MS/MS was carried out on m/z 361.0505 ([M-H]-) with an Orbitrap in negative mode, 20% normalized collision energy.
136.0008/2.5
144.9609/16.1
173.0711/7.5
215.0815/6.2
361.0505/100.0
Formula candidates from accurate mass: C12H10F4N6OS (+1.3 ppm), C18H16Cl2N2O2 (-3.1 ppm), C17H7F5N4 (-3.6 ppm), C9H17ClF2N6OS2 (+4.4 ppm); 78 CHNOPSFCl formulas within 5 ppm. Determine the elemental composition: C18H16Cl2N2O2. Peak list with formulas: 215.0815 C12H11N2O2-; 173.0711 C10H9N2O-; 144.9609 C6H3Cl2-. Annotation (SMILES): CC(=O)N1CCCc2ccc(NC(=O)c3ccc(Cl)cc3Cl)cc21.
